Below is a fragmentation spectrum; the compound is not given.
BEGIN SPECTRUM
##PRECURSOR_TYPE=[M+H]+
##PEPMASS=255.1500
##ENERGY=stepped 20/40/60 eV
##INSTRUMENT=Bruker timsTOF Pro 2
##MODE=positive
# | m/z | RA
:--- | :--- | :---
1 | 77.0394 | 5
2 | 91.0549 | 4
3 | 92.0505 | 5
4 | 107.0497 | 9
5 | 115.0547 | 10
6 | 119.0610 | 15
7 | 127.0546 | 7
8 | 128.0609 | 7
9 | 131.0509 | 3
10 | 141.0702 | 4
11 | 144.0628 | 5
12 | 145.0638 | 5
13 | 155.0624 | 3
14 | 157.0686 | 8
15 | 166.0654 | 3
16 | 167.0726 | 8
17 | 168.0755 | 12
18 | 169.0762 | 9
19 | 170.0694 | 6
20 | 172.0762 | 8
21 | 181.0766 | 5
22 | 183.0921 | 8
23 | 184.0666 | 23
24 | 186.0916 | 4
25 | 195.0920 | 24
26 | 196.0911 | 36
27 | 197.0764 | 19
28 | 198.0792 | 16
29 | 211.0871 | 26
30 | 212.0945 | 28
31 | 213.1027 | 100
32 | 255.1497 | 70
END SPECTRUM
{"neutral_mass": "254.1419", "precursor_ion": "C16H19N2O+", "fragments": "213.1027 C13H13N2O+; 212.0945 C13H12N2O+; 211.0871 C13H11N2O+; 198.0792 C12H10N2O+; 195.0920 C13H11N2+", "neutral_losses": "C3H6 (propene) to 213.1027", "diagnostic_ions": "77.0394 = phenyl", "formula": "C16H18N2O", "rdbe": "9", "groups": "benzene ring", "smiles": "CC(=Cc1ccc(OC(C)C)cc1)c1cnccn1", "name": "2-{1-[4-(propan-2-yloxy)phenyl]prop-1-en-2-yl}pyrazine"}
